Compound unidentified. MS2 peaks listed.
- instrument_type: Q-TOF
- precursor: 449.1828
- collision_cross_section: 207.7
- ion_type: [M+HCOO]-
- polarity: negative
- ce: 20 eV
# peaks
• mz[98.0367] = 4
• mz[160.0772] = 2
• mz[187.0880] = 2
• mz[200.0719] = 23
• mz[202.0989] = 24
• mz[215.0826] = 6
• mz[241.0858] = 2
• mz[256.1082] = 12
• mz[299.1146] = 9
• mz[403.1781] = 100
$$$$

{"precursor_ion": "C24H25N4O5-", "formula": "C23H24N4O3", "rdbe": "14", "smiles": "O=C(Cc1noc(C2CC(=O)N(Cc3ccccc3)C2)n1)NCCc1ccccc1"}
